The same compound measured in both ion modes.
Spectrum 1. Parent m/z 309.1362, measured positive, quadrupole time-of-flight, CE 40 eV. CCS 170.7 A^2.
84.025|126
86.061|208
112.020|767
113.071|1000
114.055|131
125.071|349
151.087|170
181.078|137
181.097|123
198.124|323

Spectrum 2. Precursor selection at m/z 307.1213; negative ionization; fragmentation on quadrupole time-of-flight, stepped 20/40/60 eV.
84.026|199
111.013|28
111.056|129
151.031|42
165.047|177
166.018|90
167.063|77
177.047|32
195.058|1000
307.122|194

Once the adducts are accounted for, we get 308.1289 from 309.1362 as [M+H]+, 308.1286 from 307.1213 as [M-H]-.
- State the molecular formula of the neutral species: C14H17FN4O3
- Can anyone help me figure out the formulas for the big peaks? from the [M+H]+ precursor, 198.124 C9H16N3O2+, 125.071 C6H9N2O+, 113.071 C5H9N2O+, 112.020 C5H3FNO+, 86.061 C4H8NO+
- Propose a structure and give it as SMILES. O(c1cnn(CC)c1)C1COCC1NC(=O)c1cc(F)c[nH]1
